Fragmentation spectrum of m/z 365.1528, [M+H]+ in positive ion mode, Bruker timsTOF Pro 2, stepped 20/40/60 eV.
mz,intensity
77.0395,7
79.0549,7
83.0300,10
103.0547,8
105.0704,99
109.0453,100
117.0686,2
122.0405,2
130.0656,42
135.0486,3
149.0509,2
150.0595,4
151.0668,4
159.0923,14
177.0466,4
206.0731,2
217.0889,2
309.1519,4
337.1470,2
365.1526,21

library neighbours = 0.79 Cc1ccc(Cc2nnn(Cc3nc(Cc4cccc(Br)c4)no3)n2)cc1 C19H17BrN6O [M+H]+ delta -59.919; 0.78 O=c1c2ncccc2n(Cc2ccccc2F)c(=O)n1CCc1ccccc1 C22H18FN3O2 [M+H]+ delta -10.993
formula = C19H17FN6O
smiles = Cc1ccc(Cc2nnn(Cc3nc(Cc4cccc(F)c4)no3)n2)cc1
